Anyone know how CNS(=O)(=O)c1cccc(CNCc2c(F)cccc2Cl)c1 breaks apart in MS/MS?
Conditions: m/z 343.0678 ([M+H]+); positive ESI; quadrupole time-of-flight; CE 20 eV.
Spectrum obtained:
tall (above 30% of base peak): 143.0065 [C7H5ClF+]; 343.0682 [C15H17ClFN2O2S+]; 184.0435 [C8H10NO2S+]
medium (5-30%): 155.0171 [C7H7O2S+]; 199.0545; 91.0543 [C7H7+]
CCS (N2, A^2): 177.2
